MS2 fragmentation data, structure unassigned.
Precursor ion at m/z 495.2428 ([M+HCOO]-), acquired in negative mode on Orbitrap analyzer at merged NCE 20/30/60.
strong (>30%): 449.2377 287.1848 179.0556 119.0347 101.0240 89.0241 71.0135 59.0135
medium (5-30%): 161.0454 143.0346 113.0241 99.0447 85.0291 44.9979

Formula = C21H38O10
Smiles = C12C(OC3OC(CO)C(O)C(O)C3O)C(C(C)(C)O)CCC1(CO)C(O)CCC2(C)O
Name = Dictamnoside D
